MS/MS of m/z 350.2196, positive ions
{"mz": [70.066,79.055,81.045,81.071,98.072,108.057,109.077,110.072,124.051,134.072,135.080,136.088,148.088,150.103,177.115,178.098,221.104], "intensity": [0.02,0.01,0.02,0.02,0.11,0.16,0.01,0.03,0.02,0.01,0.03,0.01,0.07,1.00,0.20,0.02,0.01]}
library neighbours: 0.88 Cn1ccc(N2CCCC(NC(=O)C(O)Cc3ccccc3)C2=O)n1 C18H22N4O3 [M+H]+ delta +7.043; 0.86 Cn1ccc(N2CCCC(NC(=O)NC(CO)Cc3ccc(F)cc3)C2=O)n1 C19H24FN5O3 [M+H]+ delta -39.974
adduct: [M+H]+
formula: C17H27N5O3
smiles: COCC1(CNC(=O)NC2CCCN(c3ccn(C)n3)C2=O)CCC1
name: 3-{[1-(methoxymethyl)cyclobutyl]methyl}-1-[1-(1-methyl-1H-pyrazol-3-yl)-2-oxopiperidin-3-yl]urea
instrument: Bruker timsTOF Pro 2
collision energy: 60 eV
ccs: 189.3
